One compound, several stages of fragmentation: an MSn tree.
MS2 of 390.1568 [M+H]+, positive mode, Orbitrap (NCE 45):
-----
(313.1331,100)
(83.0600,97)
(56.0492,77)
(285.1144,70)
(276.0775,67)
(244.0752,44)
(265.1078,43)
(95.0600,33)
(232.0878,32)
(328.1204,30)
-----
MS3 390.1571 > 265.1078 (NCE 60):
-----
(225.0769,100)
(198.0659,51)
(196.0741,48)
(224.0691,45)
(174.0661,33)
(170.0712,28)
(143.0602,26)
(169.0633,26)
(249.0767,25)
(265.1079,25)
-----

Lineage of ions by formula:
C18H21FN5O4+ -(C3H8FNO3)-> C15H13N4O+
Formula	C18H20FN5O4
Name	Gemifloxacin
Smiles	CON=C1CN(c2nc3c(cc2F)c(=O)c(C(=O)O)cn3C2CC2)CC1CN
